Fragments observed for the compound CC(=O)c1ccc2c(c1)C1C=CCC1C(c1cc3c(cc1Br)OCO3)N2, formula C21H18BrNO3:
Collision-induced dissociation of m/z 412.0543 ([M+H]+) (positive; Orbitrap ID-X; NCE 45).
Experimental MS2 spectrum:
(43.0179,155); (106.0651,243); (118.0651,147); (130.0652,161); (135.0441,281); (146.0601,124); (148.0757,459); (170.0966,177); (172.0759,199); (212.9548,999); (266.0815,153); (346.0073,222).
